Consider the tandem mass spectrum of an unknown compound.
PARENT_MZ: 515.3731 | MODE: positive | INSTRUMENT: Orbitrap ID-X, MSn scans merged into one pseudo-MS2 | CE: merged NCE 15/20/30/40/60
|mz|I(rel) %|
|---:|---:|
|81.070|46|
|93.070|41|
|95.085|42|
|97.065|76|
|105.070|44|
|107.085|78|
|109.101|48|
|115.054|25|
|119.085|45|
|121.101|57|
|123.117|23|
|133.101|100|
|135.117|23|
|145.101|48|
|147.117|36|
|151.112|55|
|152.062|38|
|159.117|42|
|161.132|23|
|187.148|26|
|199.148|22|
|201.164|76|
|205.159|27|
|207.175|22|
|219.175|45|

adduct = [M+H]+
formula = C32H50O5
name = Alisol B 23-acetate
smiles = CC(=O)OC(CC(C)C1=C2CC(O)C3C4(C)CCC(=O)C(C)(C)C4CCC3(C)C2(C)CC1)C1OC1(C)C
main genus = Alisma
